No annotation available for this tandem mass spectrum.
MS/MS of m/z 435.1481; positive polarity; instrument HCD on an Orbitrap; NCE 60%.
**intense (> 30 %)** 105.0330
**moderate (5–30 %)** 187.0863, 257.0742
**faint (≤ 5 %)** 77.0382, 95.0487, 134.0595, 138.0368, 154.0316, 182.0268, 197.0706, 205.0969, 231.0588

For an [M+H]+ ion, the uncharged species has mass 435.1481 - 1.0073 = 434.1408 Da.
Only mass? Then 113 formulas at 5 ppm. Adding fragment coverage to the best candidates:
C13H20F2N10O3S -0.1 ppm, 100%
C18H23ClN8OS +1.0 ppm, 100%
C23H22N4O3S -1.0 ppm, 100%
C17H23N8O2PS +1.4 ppm, 100%
Tied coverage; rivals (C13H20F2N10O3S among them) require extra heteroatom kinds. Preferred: C23H22N4O3S, -1.0 ppm, RDBE 15.
Which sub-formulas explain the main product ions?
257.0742 C14H13N2OS+, loss of C9H10N2O2
205.0969 C11H13N2O2+, loss of C12H10N2OS
105.0330 C7H5O+, loss of C16H18N4O2S; benzoyl
For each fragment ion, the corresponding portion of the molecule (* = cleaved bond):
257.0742 *CCSc1ccc(C(=O)Nc2ccccc2)cn1
205.0969 *CCNC(=O)CNC(=O)c1ccccc1
105.0330 *C(=O)c1ccccc1
Annotated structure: N-PHENYL-6-({2-[2-(PHENYLFORMAMIDO)ACETAMIDO]ETHYL}SULFANYL)PYRIDINE-3-CARBOXAMIDE (C23H22N4O3S), O=C(CNC(=O)c1ccccc1)NCCSc1ccc(C(=O)Nc2ccccc2)cn1
